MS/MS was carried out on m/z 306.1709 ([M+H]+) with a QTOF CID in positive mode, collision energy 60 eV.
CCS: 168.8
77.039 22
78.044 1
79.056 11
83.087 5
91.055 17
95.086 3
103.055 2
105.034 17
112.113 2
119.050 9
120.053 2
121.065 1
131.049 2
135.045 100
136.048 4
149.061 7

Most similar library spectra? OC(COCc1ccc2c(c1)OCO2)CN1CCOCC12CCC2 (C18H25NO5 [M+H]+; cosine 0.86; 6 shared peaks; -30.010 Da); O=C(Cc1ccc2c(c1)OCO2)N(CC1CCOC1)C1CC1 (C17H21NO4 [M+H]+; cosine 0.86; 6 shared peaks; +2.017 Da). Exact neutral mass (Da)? 305.1627. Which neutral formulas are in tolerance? C10H20F5N5 (-0.9 ppm), C17H23NO4 (+3.0 ppm), C18H24FNS (+7.5 ppm), C10H20FN7O3 (+8.1 ppm); 18 CHNOPSFCl formulas within 10 ppm. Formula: C17H23NO4. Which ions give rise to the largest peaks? 135.045 C8H7O2+, 91.055 C7H7+, 77.039 C6H5+. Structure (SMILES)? c1ccc2c(c1CCC(=O)N1CCCC(C)(O)CC1)OCO2.
